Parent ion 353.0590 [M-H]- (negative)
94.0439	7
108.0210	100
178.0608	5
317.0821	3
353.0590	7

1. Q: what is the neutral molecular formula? C15H16Cl2N4O2
2. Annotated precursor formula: C15H15Cl2N4O2-
3. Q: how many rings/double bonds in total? 9
4. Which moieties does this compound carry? amide, secondary amine, benzene ring, morpholine, pyrazole, aryl chloride
5. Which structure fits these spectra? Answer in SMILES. O=C(Nc1ccnn1Cc1ccc(Cl)cc1Cl)C1CNCCO1
6. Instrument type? Bruker timsTOF Pro 2
7. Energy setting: 40 eV
8. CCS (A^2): 179.1
